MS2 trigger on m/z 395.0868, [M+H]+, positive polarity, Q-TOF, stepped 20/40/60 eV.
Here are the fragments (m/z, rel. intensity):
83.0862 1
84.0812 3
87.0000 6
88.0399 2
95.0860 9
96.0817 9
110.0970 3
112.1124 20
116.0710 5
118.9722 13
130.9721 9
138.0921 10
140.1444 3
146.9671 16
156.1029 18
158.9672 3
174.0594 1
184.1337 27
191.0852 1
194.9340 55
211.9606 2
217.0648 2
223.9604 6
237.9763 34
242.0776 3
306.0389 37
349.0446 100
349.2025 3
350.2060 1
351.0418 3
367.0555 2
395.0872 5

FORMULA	C15H23ClN2O4S2
SMILES	CCOC(=O)N1CCC(C(C)NS(=O)(=O)c2cc(C)c(Cl)s2)CC1
